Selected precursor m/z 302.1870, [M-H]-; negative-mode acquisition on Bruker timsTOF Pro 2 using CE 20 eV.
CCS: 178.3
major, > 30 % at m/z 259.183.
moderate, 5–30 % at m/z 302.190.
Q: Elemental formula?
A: C17H25N3O2
Q: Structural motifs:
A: amide; urea; benzene ring
Q: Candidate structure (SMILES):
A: Cc1cccc(C2(CNC(=O)C(C)NC(N)=O)CCCC2)c1
